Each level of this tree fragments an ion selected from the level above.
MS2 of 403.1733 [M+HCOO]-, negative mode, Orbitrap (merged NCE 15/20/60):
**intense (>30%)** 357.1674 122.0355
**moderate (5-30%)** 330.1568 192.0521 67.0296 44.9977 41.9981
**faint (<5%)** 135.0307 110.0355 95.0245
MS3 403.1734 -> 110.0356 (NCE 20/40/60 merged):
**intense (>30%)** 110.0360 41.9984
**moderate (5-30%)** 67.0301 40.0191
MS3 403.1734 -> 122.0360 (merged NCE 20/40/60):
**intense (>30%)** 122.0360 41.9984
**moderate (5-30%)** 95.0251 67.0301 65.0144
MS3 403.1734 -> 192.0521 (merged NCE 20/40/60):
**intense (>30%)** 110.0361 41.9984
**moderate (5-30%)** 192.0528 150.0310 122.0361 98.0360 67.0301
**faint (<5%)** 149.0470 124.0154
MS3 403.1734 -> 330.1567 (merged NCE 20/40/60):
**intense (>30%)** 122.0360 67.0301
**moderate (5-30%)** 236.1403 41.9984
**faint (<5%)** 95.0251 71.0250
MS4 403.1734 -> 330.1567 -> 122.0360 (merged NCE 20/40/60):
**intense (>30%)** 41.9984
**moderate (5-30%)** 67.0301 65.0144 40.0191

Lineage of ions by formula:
C18H23N6O5- -(C11H17NO3)-> C7H6N5O2-
C18H23N6O5- -(C2H3NO2)-> C16H20N5O3-
Neutral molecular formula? C17H22N6O3
Candidate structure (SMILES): C1CCCCC1N1CC(NC(=O)Cn2ncn3nccc3c2=O)CC1=O
